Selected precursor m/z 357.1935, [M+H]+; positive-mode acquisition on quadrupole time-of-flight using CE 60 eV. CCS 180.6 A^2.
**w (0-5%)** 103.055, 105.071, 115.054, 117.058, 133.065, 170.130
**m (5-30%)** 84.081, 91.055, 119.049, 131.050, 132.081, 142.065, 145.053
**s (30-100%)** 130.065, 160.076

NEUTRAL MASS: 356.1848
DIAGNOSTIC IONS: 91.055 = benzyl/tropylium; 84.081 = tetrahydropyridinium (piperidine type)
FORMULA: C19H24N4O3
NAME: 2-{2-oxo-2-[3-(2-oxoimidazolidin-1-yl)piperidin-1-yl]ethyl}-1,2,3,4-tetrahydroisoquinolin-1-one
SMILES: O=C(CN1CCc2ccccc2C1=O)N1CCCC(N2CCNC2=O)C1
